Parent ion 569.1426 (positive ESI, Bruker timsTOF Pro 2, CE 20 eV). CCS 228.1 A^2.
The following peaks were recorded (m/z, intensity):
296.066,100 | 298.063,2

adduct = [2M+Na]+
formula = C12H16ClNO4
fragments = 296.066 C12H16ClNNaO4+
